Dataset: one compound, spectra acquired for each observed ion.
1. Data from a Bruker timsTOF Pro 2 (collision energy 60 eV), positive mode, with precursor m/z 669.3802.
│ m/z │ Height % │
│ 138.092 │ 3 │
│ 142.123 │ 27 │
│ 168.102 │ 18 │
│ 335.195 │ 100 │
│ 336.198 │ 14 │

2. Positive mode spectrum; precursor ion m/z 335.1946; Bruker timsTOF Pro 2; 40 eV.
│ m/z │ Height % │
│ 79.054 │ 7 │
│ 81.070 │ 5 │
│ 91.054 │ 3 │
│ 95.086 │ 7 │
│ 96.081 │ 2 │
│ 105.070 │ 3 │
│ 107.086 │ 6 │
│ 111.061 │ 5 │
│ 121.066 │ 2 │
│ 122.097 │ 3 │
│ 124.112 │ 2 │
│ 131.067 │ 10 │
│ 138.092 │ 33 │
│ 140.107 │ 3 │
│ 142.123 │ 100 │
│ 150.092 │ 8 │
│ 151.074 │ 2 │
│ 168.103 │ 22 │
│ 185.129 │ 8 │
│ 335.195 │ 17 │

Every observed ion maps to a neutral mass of 334.1865 from 669.3802 as [2M+H]+; 334.1873 from 335.1946 as [M+H]+.
- Formula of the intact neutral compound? C16H25F3N2O2
- What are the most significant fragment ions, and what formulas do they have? from the [2M+H]+ precursor, 335.195 C16H26F3N2O2+, 168.102 C9H14NO2+, 142.123 C8H16NO+, 138.092 C8H12NO+
- Please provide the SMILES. C1(NC(=O)N2CCC3(CCOCC3)C2)CCCC(C(F)(F)F)C1
